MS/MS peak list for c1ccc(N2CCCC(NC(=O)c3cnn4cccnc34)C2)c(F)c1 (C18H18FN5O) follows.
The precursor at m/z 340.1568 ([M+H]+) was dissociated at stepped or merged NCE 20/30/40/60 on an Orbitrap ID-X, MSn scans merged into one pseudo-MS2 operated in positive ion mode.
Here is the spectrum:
dominant (> 30 %): 178.103 | intermediate (5–30 %): 55.054; 64.018; 75.023; 113.040; 122.040; 123.035; 136.056; 146.035; 150.071; 153.035; 340.157 | minor (≤ 5 %): 109.040; 109.045; 118.040; 124.056; 148.056; 176.087; 229.109
